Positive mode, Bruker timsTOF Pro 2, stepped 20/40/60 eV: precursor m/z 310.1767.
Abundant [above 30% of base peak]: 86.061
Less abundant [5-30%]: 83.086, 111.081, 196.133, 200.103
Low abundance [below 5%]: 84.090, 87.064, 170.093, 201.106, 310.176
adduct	[M+H]+
formula	C15H23N3O4
smiles	COCc1nc(C2COCCN2C(=O)C2CC(C)(C)C2)no1
